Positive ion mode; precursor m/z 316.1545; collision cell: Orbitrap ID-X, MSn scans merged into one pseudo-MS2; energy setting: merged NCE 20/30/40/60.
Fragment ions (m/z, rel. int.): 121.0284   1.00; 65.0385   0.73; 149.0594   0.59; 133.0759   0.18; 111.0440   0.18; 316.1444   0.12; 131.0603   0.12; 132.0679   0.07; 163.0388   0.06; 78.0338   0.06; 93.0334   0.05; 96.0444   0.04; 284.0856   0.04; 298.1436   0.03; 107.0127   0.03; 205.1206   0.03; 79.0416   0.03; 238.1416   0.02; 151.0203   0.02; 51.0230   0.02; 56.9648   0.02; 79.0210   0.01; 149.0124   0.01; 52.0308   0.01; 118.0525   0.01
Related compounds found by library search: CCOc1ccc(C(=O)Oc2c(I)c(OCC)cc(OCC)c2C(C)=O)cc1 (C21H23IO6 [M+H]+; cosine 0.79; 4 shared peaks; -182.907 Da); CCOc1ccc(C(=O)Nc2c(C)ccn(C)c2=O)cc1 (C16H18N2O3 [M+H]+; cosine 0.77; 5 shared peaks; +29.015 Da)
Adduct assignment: [M+H]+
Give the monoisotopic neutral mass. 315.1471
Which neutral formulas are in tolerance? C18H21NO4 (+0.5 ppm), C16H23F2NOS (+1.2 ppm), C12H27Cl2N3O2 (-2.6 ppm), C10H25N3O6S (+2.6 ppm), C19H17N5 (-3.7 ppm); 17 CHNOPSFCl formulas within 5 ppm
What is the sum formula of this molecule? C18H21NO4
Structure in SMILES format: CCOc1ccc(C(=O)NCC(O)(c2ccco2)C2CC2)cc1
